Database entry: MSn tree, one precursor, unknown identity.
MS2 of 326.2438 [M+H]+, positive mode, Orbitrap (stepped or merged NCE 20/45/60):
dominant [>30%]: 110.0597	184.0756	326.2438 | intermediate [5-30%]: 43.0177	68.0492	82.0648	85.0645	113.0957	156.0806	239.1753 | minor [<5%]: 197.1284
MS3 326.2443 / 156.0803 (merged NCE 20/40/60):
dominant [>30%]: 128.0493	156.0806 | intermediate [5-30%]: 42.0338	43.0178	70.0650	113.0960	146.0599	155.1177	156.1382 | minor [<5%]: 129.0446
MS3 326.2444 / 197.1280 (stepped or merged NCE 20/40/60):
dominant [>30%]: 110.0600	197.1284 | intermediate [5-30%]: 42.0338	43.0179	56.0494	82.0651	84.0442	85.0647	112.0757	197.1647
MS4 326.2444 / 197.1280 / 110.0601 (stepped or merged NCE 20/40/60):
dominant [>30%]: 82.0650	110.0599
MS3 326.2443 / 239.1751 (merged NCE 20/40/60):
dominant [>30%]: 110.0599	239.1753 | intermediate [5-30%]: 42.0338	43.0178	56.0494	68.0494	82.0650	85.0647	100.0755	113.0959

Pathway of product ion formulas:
C17H32N3O3+, minus C7H15NO gives C10H17N2O2+, minus C4H9NO gives C6H8NO+
C17H32N3O3+, minus C4H9NO gives C13H23N2O2+
1. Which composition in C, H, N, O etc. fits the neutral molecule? C17H31N3O3
2. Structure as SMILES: CC(NC1CC(=O)N(CCN2CCOCC2)C1)C1(C)CCCO1
